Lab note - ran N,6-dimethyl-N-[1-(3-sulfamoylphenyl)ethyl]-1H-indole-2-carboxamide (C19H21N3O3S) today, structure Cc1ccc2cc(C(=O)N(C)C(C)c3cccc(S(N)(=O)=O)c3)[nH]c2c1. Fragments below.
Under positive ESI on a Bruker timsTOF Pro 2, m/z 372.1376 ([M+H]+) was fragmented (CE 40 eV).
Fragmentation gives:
big peaks (above 30% of base peak)	132.0814 [C9H10N+],184.0433 [C8H10NO2S+],158.0608 [C10H8NO+],103.0549 [C8H7+]
mid-size peaks (5-30%)	105.0705 [C8H9+],117.0580 [C8H7N+],167.0171 [C8H7O2S+],120.0816,121.0654
small peaks (below 5%)	130.0652 [C9H8N+],79.9813 [H2NO2S+],77.0392 [C6H5+],149.0303 [C8H7NS+],189.1021 [C11H13N2O+],234.1283,219.1054
